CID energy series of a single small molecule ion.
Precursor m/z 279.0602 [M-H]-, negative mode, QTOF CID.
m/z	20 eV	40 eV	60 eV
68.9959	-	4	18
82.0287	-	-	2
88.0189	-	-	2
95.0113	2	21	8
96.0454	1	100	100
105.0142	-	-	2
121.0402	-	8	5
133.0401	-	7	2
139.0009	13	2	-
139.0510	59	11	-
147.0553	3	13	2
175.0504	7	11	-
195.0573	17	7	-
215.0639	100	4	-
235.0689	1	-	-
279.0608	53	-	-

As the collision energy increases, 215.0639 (C9H9F2N2O2-) gives way to 96.0454 (C5H6NO-) as the dominant ion.
Q: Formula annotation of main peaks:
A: 215.0639 C9H9F2N2O2-, 195.0573 C9H8FN2O2-, 175.0504 C9H7N2O2-, 147.0553 C8H7N2O-, 139.0510 C6H7N2O2-, 139.0009 C4H2F3O2-, 96.0454 C5H6NO-, 95.0113 C3H2F3-
Q: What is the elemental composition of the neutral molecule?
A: C10H11F3N2O4
Q: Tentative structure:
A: Cc1nc(C)c(C(=O)NC(CC(=O)O)C(F)(F)F)o1
